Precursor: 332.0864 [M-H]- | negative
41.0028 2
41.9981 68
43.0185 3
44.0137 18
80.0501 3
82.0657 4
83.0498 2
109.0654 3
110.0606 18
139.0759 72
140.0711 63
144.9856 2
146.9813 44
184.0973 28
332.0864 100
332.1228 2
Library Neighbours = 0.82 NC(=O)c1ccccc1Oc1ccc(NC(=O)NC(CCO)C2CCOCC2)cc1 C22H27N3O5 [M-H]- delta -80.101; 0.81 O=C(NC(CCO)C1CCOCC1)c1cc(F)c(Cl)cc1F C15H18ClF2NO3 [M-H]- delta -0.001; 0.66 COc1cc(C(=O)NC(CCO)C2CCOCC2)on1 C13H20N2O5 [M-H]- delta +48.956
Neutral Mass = 333.0943
Candidate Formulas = C8H20FN5O4S2 (-1.2 ppm), C15H18ClF2NO3 (-2.0 ppm), C11H19F3NO5P (-4.9 ppm); 37 CHNOPSFCl formulas within 5 ppm
Formula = C15H18ClF2NO3
Fragments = 184.0973 C9H14NO3-; 146.9813 C6H2ClF2-; 140.0711 C7H10NO2-; 139.0759 C8H11O2-; 41.9981 CNO-
Rdbe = 6
Groups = amide; alcohol; benzene ring; aryl fluoride; aryl chloride
Smiles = O=C(NC(CCO)C1CCOCC1)c1cc(F)c(F)cc1Cl
Instrument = Orbitrap ID-X
Collision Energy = merged NCE 20/30/60
